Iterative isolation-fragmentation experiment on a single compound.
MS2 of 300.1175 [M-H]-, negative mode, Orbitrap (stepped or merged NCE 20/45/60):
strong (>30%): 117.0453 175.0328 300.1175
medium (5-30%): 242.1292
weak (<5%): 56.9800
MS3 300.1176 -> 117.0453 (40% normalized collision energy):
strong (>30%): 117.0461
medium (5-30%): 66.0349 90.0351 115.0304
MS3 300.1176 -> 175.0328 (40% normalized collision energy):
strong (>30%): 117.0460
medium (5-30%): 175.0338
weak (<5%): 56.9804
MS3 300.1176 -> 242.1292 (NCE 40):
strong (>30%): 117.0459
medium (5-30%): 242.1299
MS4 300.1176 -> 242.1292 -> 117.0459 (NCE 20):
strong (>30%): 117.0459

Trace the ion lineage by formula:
C16H18N3OS- -(C7H11NO)-> C9H7N2S-
C16H18N3OS- -(C2H2S)-> C14H16N3O-
{"formula": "C16H19N3OS", "smiles": "C(=O)(CCC1CCNC1)Nc1ccc(-c2nccs2)cc1"}
